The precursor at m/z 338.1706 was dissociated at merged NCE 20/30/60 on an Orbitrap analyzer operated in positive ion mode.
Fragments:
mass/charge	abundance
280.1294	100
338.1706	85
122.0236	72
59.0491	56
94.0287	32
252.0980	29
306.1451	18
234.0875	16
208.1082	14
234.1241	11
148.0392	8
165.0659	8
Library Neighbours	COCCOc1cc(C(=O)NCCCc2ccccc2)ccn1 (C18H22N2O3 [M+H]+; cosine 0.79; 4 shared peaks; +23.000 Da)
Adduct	[M+H]+
Neutral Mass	337.1638
Formula	C16H23N3O5
Groups	amide; methoxy; carbamate; pyridine; piperazine
Smiles	CCOC(=O)N1CCN(C(=O)c2ccnc(OCCOC)c2)CC1
